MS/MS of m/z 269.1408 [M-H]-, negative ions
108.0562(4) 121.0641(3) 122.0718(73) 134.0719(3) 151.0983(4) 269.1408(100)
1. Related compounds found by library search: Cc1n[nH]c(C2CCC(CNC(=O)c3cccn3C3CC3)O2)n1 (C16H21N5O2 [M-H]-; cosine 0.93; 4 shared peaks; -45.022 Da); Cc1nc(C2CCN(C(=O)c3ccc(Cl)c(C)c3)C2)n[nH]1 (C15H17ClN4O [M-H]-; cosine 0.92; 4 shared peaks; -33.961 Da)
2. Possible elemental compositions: C15H18N4O (+0.1 ppm), C11H23FO6 (+0.8 ppm), C15H26S2 (+1.8 ppm); 7 CHNOPSFCl formulas within 5 ppm
3. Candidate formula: C15H18N4O
4. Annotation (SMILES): Cc1nc(C2CCN(C(=O)c3ccccc3C)C2)n[nH]1
5. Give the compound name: 5-methyl-3-[1-(2-methylbenzoyl)pyrrolidin-3-yl]-1H-1,2,4-triazole
6. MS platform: Orbitrap ID-X
7. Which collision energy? NCE 20/45/60 merged
